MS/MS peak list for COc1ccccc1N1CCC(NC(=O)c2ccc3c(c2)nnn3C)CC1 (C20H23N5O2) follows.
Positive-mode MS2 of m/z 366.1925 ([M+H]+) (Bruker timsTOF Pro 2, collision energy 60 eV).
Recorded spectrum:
abundant (> 30 %):
104.050 [C7H6N+]; 117.022; 120.045 [C7H6NO+]; 121.053; 132.045 [C8H6NO+]
less abundant (5–30 %):
134.060 [C8H8NO+]; 136.076 [C8H10NO+]; 174.092 [C11H12NO+]
CCS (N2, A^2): 193.2
